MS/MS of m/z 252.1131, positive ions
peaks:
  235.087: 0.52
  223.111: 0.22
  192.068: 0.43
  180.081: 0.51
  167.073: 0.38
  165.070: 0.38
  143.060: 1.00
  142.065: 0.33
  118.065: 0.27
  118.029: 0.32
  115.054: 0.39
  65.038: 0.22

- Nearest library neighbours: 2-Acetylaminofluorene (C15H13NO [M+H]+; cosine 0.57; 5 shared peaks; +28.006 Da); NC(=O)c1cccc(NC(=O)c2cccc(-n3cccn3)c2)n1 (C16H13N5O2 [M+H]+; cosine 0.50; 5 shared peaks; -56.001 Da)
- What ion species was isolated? [M+H]+
- Monoisotopic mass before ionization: 251.1059
- Determine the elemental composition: C15H13N3O
- Canonical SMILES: Cc1ccc(-c2cc(-c3ccco3)nc(N)n2)cc1
- Instrument: Orbitrap ID-X
- CE: NCE 60%
